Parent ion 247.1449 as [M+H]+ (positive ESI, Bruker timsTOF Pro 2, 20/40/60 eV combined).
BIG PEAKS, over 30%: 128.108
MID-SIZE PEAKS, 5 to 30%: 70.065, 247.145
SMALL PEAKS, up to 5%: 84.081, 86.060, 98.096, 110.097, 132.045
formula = C14H18N2O2
smiles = C(c1nc2ccccc2o1)N1CC(C)OCC1C
